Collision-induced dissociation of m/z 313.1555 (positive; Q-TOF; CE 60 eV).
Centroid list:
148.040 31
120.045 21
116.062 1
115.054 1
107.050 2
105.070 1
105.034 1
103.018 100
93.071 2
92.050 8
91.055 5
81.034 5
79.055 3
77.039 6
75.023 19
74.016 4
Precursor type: [M+H]+. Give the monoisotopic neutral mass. 312.1474. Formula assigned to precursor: C18H21N2O3+. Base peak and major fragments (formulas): 148.040 C8H6NO2+; 120.045 C7H6NO+; 103.018 C7H3O+; 92.050 C6H6N+; 75.023 C6H3+. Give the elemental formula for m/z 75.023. C6H3+. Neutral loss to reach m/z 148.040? C10H15NO. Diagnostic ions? 77.039 = phenyl. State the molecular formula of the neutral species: C18H20N2O3. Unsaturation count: 10. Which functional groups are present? amide, benzene ring, piperidine, furan. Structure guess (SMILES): CC1CCN(C(=O)c2ccc(C(N)=O)cc2)C(c2ccco2)C1.
